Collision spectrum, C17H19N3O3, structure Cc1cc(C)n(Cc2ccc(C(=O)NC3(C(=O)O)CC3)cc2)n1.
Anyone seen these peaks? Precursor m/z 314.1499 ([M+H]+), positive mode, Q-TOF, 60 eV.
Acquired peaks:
# Big peaks
90.047 [C7H6+] 118.041 128.062
# Mid-size peaks
77.039 [C6H5+] 89.039 [C7H5+] 103.055 [C8H7+] 105.070 115.054 117.057 [C8H7N+] 127.055 129.070 130.066 [C9H8N+] 131.072 144.081 [C10H10N+]
# Small peaks
116.050 [C8H6N+] 117.070 143.073 [C10H9N+] 145.089 [C10H11N+]
